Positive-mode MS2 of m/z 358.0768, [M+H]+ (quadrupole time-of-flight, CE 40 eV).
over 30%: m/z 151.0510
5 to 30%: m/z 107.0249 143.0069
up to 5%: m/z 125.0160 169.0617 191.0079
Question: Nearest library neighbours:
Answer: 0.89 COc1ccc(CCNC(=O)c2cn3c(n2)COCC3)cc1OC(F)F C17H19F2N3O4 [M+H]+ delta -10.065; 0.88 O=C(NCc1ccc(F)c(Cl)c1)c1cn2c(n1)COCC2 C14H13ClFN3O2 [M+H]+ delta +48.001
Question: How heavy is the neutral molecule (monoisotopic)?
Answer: 357.0692
Question: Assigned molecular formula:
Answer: C15H14ClF2N3O3
Question: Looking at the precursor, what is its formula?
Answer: C15H15ClF2N3O3+
Question: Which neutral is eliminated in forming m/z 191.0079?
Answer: C7H9N3O2
Question: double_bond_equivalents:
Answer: 9
Question: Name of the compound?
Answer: N-{[5-chloro-2-(difluoromethoxy)phenyl]methyl}-5H,6H,8H-imidazo[2,1-c][1,4]oxazine-2-carboxamide
Question: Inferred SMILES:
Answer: O=C(NCc1cc(Cl)ccc1OC(F)F)c1cn2c(n1)COCC2
